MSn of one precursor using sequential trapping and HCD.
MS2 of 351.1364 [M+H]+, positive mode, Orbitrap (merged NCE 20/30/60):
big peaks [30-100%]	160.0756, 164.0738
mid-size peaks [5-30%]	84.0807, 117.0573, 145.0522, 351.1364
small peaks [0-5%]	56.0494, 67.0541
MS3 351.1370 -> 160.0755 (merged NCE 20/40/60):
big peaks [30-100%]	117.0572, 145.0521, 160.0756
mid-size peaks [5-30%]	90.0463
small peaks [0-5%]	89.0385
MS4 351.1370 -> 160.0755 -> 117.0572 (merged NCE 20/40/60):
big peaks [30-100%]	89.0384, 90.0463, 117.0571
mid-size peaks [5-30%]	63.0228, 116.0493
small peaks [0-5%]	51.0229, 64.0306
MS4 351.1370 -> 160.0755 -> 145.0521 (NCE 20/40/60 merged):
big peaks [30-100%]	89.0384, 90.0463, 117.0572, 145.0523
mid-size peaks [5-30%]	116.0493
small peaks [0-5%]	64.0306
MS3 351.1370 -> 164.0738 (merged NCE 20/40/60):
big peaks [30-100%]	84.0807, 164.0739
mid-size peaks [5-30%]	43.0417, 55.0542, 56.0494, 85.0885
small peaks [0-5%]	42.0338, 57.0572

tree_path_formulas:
C17H23N2O4S+ -(C7H13NO3S)-> C10H10NO+ -(C2H3O)-> C8H7N+
C17H23N2O4S+ -(C7H13NO3S)-> C10H10NO+ -(CH3)-> C9H7NO+
C17H23N2O4S+ -(C11H9NO2)-> C6H14NO2S+
FORMULA: C17H22N2O4S
SMILES: C(C1CCN(C(=O)Cc2c[nH]c3ccc(OC)cc23)C1)S(C)(=O)=O
